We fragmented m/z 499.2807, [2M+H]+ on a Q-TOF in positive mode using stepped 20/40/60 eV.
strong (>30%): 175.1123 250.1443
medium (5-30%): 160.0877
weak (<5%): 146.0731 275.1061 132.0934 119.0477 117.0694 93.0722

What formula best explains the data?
C14H19NO3
Candidate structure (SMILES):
COc1ccc2c(c1)CCCC2CNC(=O)CO
